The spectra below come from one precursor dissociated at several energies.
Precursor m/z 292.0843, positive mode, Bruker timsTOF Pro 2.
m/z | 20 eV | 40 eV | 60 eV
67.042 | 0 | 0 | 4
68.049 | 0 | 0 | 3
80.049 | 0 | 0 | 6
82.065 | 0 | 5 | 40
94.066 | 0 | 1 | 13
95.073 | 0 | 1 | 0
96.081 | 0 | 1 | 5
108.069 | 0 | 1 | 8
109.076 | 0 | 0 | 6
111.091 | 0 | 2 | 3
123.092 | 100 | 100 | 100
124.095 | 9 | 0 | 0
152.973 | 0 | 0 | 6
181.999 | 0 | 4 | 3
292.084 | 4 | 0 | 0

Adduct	[M+H]+
Formula	C10H12F3N5S
Name	5-(trifluoromethyl)-N-[(1,3,5-trimethyl-1H-pyrazol-4-yl)methyl]-1,3,4-thiadiazol-2-amine
Smiles	Cc1nn(C)c(C)c1CNc1nnc(C(F)(F)F)s1
